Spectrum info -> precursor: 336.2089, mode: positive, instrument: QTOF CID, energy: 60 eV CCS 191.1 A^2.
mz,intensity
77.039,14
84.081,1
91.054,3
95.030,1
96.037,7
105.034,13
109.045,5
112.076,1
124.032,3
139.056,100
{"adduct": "[M+H]+", "candidate_formulas": "C19H30NO2P (+0.6 ppm), C15H27F2N3O3 (-1.3 ppm), C18H26FN3O2 (+2.1 ppm); 22 CHNOPSFCl formulas within 10 ppm", "formula": "C18H26FN3O2", "smiles": "COc1ccc(CN2CCN(C(=O)C3CCC(N)C3)CC2)cc1F"}
